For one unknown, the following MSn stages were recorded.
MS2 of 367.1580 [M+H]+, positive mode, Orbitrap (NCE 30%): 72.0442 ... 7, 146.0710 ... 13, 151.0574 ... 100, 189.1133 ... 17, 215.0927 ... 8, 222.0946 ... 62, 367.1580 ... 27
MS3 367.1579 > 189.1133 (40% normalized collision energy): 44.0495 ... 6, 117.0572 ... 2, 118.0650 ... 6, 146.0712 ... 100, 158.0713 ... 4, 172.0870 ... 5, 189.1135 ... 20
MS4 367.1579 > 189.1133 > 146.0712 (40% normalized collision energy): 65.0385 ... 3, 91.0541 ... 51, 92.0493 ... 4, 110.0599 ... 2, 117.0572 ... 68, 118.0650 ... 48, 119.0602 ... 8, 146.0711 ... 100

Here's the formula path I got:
C20H23N4OS+ -(C10H10OS)-> C10H13N4+ -(C2H5N)-> C8H8N3+
Based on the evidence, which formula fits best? C20H22N4OS. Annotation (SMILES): c1(-c2cccnc2)cnn(CCNC(=O)C2(c3cccs3)CCCC2)c1.
